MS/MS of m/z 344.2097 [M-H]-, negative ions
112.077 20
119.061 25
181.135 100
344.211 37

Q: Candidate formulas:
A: C18H27N5O2 (+1.5 ppm), C17H32ClN3O2 (-3.8 ppm), C13H28ClN9 (+3.9 ppm); 19 CHNOPSFCl formulas within 10 ppm
Q: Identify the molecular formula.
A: C18H27N5O2
Q: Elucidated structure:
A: O=C(NCC1CC1)C1CCCN(C(=O)NC2CCCc3cn[nH]c32)C1
Q: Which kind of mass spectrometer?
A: Bruker timsTOF Pro 2
Q: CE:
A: 20/40/60 eV combined
Q: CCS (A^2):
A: 182.7
